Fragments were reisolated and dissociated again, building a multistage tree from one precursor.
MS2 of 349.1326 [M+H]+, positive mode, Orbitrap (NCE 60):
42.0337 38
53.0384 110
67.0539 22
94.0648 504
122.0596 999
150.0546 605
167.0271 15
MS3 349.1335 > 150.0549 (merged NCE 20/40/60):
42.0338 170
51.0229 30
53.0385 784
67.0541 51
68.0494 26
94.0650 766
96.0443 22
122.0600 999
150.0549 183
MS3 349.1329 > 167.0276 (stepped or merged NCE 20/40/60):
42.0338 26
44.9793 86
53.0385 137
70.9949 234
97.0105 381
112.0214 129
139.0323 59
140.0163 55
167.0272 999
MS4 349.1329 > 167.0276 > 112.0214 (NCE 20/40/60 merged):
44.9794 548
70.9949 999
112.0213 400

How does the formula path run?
C16H21N4O3S+ -(C8H13N3OS)-> C8H8NO2+
C16H21N4O3S+ -(C9H14N2O2)-> C7H7N2OS+ -(C2HNO)-> C5H6NS+
formula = C16H20N4O3S
smiles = Cc1nc(C2CC2)oc1C(=O)Nc1nc(CN2CCOCC2)cs1
